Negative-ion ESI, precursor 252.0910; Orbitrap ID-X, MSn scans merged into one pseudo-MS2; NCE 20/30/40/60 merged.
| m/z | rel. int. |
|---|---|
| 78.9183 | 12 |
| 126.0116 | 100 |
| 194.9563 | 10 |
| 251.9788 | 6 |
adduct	[M-H]-
formula	C12H16ClN3O
fragments	126.0116 C6H5ClN-
smiles	O=C(Nc1cccc(Cl)c1)NC1CCNCC1
